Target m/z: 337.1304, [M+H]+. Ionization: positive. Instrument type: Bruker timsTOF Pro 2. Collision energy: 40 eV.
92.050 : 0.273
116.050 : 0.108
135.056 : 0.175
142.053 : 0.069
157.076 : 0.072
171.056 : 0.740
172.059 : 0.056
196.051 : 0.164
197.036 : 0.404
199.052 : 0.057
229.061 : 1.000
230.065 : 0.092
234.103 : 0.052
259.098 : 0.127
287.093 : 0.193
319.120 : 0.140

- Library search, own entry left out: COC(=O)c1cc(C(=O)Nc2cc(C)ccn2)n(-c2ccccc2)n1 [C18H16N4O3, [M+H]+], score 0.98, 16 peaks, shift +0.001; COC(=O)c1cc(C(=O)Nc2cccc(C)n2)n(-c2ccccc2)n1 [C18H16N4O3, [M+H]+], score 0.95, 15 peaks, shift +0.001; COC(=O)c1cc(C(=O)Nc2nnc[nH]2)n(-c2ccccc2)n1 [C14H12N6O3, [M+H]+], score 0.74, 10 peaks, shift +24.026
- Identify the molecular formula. C18H16N4O3
- Characteristic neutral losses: H2O (water) to 319.120
- Putative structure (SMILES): COC(=O)c1cc(C(=O)Nc2ccc(C)cn2)n(-c2ccccc2)n1
- Compound: methyl 5-[(5-methylpyridin-2-yl)carbamoyl]-1-phenyl-1H-pyrazole-3-carboxylate
